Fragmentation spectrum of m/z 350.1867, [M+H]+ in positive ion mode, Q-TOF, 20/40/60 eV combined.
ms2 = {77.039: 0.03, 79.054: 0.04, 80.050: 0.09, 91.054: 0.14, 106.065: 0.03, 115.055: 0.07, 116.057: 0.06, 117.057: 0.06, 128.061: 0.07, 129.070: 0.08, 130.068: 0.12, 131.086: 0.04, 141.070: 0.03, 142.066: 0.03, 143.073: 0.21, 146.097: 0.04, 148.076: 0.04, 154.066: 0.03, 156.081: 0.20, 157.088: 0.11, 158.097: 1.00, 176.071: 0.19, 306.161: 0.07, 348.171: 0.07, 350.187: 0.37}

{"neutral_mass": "349.1790", "formula": "C21H23N3O2", "precursor_ion": "C21H24N3O2+", "smiles": "CC(=O)Nc1cc(C(=O)NCc2cccc(N3CC=CC3)c2)ccc1C"}
